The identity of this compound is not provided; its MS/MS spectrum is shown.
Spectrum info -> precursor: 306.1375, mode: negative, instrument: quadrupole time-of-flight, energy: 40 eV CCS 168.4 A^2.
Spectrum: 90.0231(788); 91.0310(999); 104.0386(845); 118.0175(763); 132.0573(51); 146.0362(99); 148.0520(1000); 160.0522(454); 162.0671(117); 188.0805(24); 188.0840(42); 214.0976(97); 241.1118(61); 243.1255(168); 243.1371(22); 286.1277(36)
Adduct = [M-H]-
Formula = C14H18FN5O2
Rdbe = 8
Groups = amide, tertiary amine, nitrile, pyrrolidine
Smiles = CN(CC1CC(F)CN1CC(N)=O)C(=O)c1cc(C#N)c[nH]1
Name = N-{[(2S,4S)-1-(carbamoylmethyl)-4-fluoropyrrolidin-2-yl]methyl}-4-cyano-N-methyl-1H-pyrrole-2-carboxamide
